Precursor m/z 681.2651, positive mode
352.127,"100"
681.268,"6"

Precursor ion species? [2M+Na]+. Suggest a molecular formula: C17H19N3O4. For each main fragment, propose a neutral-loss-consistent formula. 352.127 C17H19N3NaO4+. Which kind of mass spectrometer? Bruker timsTOF Pro 2. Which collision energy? 20 eV. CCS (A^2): 254.7.
